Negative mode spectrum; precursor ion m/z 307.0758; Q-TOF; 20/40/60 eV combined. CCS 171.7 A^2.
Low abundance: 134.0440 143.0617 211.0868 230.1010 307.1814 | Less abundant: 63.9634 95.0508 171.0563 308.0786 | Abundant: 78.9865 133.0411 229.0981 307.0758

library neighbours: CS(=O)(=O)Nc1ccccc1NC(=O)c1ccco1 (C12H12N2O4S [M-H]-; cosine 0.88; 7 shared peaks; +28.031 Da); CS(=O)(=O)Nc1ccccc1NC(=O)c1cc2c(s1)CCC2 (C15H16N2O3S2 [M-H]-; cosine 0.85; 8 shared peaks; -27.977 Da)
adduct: [M-H]-
neutral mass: 308.0831
formula: C14H16N2O4S
precursor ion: C14H15N2O4S-
rdbe: 8
smiles: CCc1ccc(C(=O)Nc2ccccc2NS(C)(=O)=O)o1
name: 5-ethyl-N-(2-methanesulfonamidophenyl)furan-2-carboxamide
